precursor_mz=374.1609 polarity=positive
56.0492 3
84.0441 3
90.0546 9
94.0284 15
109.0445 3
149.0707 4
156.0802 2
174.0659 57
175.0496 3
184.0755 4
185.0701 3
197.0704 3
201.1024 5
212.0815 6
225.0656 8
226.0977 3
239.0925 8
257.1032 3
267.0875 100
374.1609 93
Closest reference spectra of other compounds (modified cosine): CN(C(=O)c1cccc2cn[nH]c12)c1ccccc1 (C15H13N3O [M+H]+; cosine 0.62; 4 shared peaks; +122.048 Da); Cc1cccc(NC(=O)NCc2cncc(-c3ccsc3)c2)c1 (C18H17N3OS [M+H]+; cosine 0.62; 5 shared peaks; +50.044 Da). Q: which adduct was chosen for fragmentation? [M+H]+. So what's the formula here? C21H19N5O2. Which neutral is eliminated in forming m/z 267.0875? C7H9N. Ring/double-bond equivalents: 15. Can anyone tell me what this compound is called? 4-methyl-2-[(5-methyl-1,3-benzoxazol-2-yl)amino]-N-(2-methylphenyl)-5-pyrimidinecarboxamide. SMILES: Cc1ccc2oc(Nc3ncc(C(=O)Nc4ccccc4C)c(C)n3)nc2c1. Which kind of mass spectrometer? Orbitrap ID-X. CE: stepped or merged NCE 20/45/60.
